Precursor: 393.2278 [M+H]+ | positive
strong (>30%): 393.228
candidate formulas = C13H26F2N10O2 (-0.8 ppm), C23H28N4O2 (-1.8 ppm), C14H30FN8O2P (-2.1 ppm), C20H34F2O3S (+2.2 ppm), C12H30F2N6O6 (+2.6 ppm); 29 CHNOPSFCl formulas within 5 ppm
formula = C23H28N4O2
rdbe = 12
instrument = Orbitrap ID-X
collision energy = NCE 20%
